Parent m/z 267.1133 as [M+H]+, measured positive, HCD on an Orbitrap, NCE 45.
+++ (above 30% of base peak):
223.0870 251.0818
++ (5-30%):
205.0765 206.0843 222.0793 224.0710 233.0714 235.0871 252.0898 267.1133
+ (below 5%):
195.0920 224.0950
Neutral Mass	266.1055
Fragments	251.0818 C15H11N2O2+; 223.0870 C14H11N2O+; 205.0765 C14H9N2+
Formula	C16H14N2O2
Smiles	COc1ccc(C=C(C#N)c2cccnc2)cc1OC
